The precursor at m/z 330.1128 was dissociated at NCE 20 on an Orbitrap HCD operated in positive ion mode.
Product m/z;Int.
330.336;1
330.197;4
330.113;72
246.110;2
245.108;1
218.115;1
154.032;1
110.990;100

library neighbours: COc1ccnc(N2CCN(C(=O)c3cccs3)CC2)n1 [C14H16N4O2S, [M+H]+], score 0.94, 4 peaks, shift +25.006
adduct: [M+H]+
candidate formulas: C14H15N7OS (-1.1 ppm), C11H13F2N7O3 (+2.2 ppm), C18H16FNO4 (-2.5 ppm), C10H18ClF2N5O3 (-3.3 ppm); 32 CHNOPSFCl formulas within 5 ppm
formula: C14H15N7OS
smiles: Cn1nnc2c(N3CCN(C(=O)c4cccs4)CC3)ncnc21
